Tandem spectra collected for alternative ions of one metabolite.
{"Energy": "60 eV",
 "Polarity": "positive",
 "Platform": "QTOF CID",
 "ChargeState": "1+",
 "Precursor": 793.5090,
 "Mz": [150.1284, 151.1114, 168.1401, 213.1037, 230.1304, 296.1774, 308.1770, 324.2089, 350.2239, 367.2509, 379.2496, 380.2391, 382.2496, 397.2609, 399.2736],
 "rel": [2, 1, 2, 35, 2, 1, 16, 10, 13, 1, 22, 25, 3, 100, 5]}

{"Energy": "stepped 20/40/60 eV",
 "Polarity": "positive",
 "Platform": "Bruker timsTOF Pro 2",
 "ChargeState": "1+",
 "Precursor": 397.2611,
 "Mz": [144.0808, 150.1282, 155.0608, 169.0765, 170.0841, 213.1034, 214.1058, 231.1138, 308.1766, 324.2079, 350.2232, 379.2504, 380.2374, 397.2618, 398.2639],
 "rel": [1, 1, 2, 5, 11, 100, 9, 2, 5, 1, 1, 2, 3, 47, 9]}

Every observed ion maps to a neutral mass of 396.2509 from 793.5090 as [2M+H]+; 396.2538 from 397.2611 as [M+H]+.
1. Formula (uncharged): C23H32N4O2
2. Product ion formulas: from the [M+H]+ precursor, 308.1766 C19H22N3O+; 213.1034 C13H13N2O+; 170.0841 C11H10N2+; 169.0765 C11H9N2+
3. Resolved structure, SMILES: Cc1cc(C)cc(-n2nc(C(=O)N3CCCC(C4CC(N)CCO4)C3)cc2C)c1
